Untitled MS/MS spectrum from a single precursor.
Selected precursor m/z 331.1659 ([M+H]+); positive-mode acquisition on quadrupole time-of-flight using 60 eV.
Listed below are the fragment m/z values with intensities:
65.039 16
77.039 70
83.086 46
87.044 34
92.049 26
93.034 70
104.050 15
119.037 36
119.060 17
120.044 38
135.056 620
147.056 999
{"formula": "C18H22N2O4", "smiles": "COC(=O)CCN(C(=O)CC1CCCC1)c1nc2ccccc2o1", "name": "methyl 3-[N-(1,3-benzoxazol-2-yl)-2-cyclopentylacetamido]propanoate"}
